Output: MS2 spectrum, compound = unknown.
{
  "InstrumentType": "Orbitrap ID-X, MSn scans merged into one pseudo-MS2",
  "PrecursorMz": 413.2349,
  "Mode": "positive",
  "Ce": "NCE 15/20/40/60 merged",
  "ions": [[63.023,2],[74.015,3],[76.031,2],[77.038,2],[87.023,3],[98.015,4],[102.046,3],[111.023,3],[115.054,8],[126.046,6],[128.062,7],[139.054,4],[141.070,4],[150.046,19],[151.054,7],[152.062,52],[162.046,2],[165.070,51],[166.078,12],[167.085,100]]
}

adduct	[M+H]+
precursor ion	C26H29N4O+
fragments	167.085 C13H11+, 166.078 C13H10+, 165.070 C13H9+, 128.062 C10H8+, 115.054 C9H7+
formula	C26H28N4O
groups	amide, tertiary amine, benzene ring, piperazine, pyrimidine
smiles	Cc1cc(C(=O)N2CCN(C(c3ccccc3)c3ccccc3)CC2)nc(C2CC2)n1
